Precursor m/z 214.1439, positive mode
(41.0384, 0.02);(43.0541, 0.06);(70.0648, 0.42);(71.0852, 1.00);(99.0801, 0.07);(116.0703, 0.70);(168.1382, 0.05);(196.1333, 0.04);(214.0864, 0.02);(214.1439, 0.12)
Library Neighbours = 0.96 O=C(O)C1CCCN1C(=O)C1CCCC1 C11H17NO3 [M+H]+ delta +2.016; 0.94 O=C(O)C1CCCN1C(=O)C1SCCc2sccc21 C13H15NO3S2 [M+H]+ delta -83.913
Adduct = [M+H]+
Neutral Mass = 213.1365
Candidate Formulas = C11H19NO3 (+0.6 ppm)
Formula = C11H19NO3
Fragments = 116.0703 C5H10NO2+; 71.0852 C5H11+; 70.0648 C4H8N+
Rdbe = 3
Groups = carboxylic acid; amide
Smiles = CC(C)C(C)C(=O)NC1(C(=O)O)CCC1
Instrument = Orbitrap ID-X
Collision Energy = NCE 15%
